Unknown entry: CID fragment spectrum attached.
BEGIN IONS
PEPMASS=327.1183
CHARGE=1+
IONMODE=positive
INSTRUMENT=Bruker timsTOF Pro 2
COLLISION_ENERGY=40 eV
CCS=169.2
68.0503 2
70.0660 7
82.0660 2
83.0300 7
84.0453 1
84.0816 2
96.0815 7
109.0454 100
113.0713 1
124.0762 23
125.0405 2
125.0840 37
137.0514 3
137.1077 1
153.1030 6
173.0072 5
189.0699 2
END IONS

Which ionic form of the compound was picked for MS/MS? [M+H]+. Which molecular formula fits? C15H19FN2O3S. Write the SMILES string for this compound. C=CCN1CCC(N(C)S(=O)(=O)c2ccc(F)cc2C)C1=O.
